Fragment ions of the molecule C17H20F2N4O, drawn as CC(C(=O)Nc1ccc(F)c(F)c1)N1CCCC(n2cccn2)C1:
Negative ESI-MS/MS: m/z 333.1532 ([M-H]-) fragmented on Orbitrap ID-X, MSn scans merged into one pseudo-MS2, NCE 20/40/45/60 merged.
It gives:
Faint (<5%): 108.026 [C6H3FN-] 158.061
Moderate (5-30%): 88.019 [C6H2N-] 167.019 [C8H3F2NO-] 265.116 [C14H15F2N2O-]
Intense (>30%): 67.030 [C3H3N2-] 128.032 [C6H4F2N-] 182.042 [C9H6F2NO-] 333.153 [C17H19F2N4O-]
